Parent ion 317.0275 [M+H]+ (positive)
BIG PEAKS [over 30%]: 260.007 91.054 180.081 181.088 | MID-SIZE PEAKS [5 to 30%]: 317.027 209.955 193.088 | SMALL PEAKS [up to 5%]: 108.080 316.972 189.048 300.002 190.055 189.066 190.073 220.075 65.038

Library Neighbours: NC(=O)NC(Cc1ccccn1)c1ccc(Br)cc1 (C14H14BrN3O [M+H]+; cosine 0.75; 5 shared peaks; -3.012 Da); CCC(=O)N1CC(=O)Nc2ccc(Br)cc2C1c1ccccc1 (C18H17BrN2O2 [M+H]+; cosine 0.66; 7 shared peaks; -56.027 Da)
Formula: C15H13BrN2O
Fragments: 260.007 C13H11BrN+, 209.955 C8H5BrNO+, 181.088 C13H11N+, 180.081 C13H10N+, 91.054 C7H7+
Groups: lactam, secondary amine, benzene ring, aryl bromide
Smiles: O=C1CNC(c2ccccc2)c2cc(Br)ccc2N1
Instrument: Orbitrap ID-X
Collision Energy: NCE 20/30/60 merged
